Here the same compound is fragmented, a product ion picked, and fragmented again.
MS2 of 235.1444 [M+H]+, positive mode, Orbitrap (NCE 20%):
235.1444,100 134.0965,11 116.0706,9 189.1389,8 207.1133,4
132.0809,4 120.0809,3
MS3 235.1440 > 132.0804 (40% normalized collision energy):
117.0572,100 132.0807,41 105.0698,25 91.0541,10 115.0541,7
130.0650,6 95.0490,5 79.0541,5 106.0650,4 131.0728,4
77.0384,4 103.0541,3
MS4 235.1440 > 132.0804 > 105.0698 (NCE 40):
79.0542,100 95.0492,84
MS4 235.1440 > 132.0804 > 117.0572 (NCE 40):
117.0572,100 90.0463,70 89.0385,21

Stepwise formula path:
C13H19N2O2+ -(C4H9NO2)-> C9H10N+ -(CHN)-> C8H9+
C13H19N2O2+ -(C4H9NO2)-> C9H10N+ -(CH3)-> C8H7N+
FORMULA: C13H18N2O2
SMILES: O=C(O)CN1CCCN(c2ccccc2)CC1
